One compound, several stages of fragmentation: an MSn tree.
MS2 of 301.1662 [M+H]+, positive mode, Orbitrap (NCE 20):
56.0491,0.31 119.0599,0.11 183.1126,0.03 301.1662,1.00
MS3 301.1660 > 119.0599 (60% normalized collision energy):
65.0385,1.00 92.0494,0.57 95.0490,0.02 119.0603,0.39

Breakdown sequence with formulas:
C16H21N4O2+ -(C9H14N2O2)-> C7H7N2+
{"formula": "C16H20N4O2", "smiles": "O=C(NC1CCOCC1)N1CC(n2cnc3ccccc32)C1"}
